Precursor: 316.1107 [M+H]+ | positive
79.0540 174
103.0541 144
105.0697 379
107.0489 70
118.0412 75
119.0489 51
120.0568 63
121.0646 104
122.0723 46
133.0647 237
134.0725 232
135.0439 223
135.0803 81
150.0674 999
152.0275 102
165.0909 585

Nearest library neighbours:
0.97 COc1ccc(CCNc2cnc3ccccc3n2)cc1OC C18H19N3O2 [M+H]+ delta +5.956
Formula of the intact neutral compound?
C16H17N3O2S
What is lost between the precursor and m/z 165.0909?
C6H5N3S
Structure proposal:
COc1ccc(CCNc2ncnc3sccc23)cc1OC
Instrument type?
Orbitrap ID-X
Energy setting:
NCE 60
